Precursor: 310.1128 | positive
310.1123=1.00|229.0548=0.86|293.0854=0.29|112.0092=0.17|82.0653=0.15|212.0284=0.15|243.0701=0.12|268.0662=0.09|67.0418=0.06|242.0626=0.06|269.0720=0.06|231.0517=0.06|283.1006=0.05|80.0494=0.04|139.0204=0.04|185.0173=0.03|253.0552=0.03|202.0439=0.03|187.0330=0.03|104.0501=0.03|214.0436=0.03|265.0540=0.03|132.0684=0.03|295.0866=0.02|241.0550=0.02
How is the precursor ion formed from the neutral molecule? [M+H]+
Formulas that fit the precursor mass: C16H15N5S (+2.3 ppm), C7H19Cl2F2N7 (+2.6 ppm), C8H16F5N5S (+2.8 ppm), C8H19F3N3O4P (-3.2 ppm), C11H21FN3O2PS (-6.8 ppm); 40 CHNOPSFCl formulas within 10 ppm
What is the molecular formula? C16H15N5S
Substructures: primary amine; benzene ring; piperidine; pyrrolidine; pyrimidine
What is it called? rac-(1R,5S)-3-{3-phenyl-[1,2]thiazolo[4,5-d]pyrimidin-7-yl}-3-azabicyclo[3.1.0]hexan-1-amine
Molecular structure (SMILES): NC12CC1CN(c1ncnc3c(-c4ccccc4)nsc13)C2
Instrument: Bruker timsTOF Pro 2
Collision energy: 20/40/60 eV combined
CCS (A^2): 171.3
